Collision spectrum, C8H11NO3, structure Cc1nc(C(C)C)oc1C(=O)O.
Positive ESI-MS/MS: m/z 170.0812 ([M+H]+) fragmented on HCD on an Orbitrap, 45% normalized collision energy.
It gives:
154.0498 100 C7H8NO3+
155.0576 71 C7H9NO3+
111.0678 38 C6H9NO+
170.0811 36 C8H12NO3+
110.0600 25 C6H8NO+
84.0443 23 C4H6NO+
56.0494 22 C3H6N+
128.0341 22 C5H6NO3+
126.0912 20 C7H12NO+
41.0386 7 C3H5+
43.0543 6 C3H7+
81.0572 6 C5H7N+
42.0339 4
55.0178 3
57.0335 3
55.0541 3
70.0650 3
